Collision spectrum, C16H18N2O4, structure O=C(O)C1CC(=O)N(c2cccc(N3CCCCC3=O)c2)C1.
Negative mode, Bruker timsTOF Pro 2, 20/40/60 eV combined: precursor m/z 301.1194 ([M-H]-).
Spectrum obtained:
(99.009; 23)
(133.077; 3)
(159.056; 9)
(189.103; 7)
(215.083; 4)
(257.130; 83)
(271.109; 10)
(301.120; 100)
CCS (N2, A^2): 184.2
